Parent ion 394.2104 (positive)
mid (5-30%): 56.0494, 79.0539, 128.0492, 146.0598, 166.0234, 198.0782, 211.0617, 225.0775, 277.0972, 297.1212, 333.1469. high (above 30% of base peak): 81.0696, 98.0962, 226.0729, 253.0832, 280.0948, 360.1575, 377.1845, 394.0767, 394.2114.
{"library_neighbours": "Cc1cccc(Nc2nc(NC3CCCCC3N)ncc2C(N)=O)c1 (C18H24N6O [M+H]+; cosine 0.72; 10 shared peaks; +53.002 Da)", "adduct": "[M+H]+", "neutral_mass": "393.2026", "candidate_formulas": "C19H23N9O (+1.4 ppm), C18H27F4N3O2 (-2.1 ppm), C13H30F3N5O3S (+2.5 ppm), C17H33FN3O2PS (+4.1 ppm), C18H27N5O5 (+4.8 ppm); 31 CHNOPSFCl formulas within 5 ppm", "formula": "C19H23N9O", "rdbe": "13", "class": "Triazoles", "smiles": "NC(=O)c1cnc(NC2CCCCC2N)nc1Nc1cccc(-n2nccn2)c1", "instrument": "Orbitrap ID-X", "collision_energy": "stepped or merged NCE 20/45/60"}
